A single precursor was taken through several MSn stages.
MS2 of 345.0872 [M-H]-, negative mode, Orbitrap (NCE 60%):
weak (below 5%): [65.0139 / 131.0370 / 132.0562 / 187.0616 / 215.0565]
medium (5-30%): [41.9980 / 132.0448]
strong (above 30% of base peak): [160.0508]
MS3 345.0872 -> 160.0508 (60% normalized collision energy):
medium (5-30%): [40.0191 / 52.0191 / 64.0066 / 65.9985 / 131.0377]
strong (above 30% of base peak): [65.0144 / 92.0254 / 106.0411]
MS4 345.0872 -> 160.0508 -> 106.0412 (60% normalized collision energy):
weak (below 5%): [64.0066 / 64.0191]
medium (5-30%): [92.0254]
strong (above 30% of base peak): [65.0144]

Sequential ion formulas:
C15H14ClN6O2- -(C7H8ClN3O)-> C8H6N3O- -(C3H2O)-> C5H4N3-
formula	C15H15ClN6O2
smiles	CCn1cc(Cl)c(C(=O)N2CCc3nc4cc[nH]n4c(=O)c3C2)n1
